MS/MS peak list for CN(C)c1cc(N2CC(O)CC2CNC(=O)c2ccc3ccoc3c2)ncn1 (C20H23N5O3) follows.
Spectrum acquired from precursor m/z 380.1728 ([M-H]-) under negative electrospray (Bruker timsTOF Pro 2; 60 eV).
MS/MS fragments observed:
66.0354	4	C4H4N-
79.0291	5
108.0562	8	C5H6N3-
117.0332	100
121.0655	4
122.0598	6
122.0720	11	C6H8N3-
137.0828	39
138.0681	5	C6H8N3O-
146.0586	5
151.0995	20	C7H11N4-
162.0549	8
172.0401	5
172.0442	4
173.0832	38
177.0777	5
177.0866	5
186.0595	7	C11H8NO2-
189.1126	19
200.0748	4	C12H10NO2-
CCS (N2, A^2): 207.0
